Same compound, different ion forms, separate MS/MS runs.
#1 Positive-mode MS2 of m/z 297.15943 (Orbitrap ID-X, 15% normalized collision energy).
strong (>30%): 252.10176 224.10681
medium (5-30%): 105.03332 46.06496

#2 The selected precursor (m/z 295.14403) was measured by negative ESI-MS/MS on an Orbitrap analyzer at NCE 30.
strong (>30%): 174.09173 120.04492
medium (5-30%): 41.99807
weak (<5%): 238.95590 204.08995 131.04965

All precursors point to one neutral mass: 296.1522 from 297.15943 as [M+H]+; 296.1513 from 295.14403 as [M-H]-.
1. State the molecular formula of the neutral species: C18H20N2O2
2. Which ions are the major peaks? from the [M+H]+ precursor, 252.10176 C16H14NO2+, 224.10681 C15H14NO+, 105.03332 C7H5O+, 46.06496 C2H8N+
3. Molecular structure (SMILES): CCNC(=O)C(Cc1ccccc1)NC(=O)c1ccccc1
